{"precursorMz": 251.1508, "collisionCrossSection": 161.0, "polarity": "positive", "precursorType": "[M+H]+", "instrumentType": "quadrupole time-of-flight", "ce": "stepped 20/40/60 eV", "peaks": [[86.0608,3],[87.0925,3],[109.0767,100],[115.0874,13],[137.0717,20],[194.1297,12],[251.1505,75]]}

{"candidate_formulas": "C12H18N4O2 (+2.2 ppm), C12H26OS2 (+4.1 ppm), C11H22O6 (+7.5 ppm); 7 CHNOPSFCl formulas within 10 ppm", "formula": "C12H18N4O2", "precursor_ion": "C12H19N4O2+", "fragments": "194.1297 C10H16N3O+, 137.0717 C7H9N2O+, 115.0874 C5H11N2O+, 109.0767 C6H9N2+", "smiles": "Cc1n[nH]c(C)c1CC(=O)N1CCN(C)C(=O)C1"}
